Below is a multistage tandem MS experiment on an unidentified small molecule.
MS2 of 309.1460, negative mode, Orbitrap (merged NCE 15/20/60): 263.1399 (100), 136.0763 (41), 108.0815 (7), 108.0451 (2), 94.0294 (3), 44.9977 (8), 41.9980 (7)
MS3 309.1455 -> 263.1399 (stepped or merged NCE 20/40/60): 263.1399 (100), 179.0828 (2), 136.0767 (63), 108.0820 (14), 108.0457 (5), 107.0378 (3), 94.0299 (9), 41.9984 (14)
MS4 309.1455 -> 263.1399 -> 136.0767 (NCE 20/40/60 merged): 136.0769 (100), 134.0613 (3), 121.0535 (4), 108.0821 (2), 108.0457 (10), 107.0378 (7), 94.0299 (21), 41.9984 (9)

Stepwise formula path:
C15H21N2O5- -(CH2O2)-> C14H19N2O3- -(C6H9NO2)-> C8H10NO-
1. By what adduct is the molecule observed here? [M+HCOO]-
2. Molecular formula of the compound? C14H20N2O3
3. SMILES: CC(C)c1cc(C(=O)NC2(C)CCOC2)cc(=O)[nH]1
